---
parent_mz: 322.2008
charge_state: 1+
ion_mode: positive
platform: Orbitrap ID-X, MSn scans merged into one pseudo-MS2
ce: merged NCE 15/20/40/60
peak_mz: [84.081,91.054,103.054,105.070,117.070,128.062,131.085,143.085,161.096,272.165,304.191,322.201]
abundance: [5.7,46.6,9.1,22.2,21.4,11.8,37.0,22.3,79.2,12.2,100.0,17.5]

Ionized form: [M+H]+. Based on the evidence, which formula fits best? C18H27NO4. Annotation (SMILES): COCCC(C)(O)CNC(=O)C1(c2ccccc2)CCOCC1. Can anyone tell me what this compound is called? N-(2-hydroxy-4-methoxy-2-methylbutyl)-4-phenyloxane-4-carboxamide.
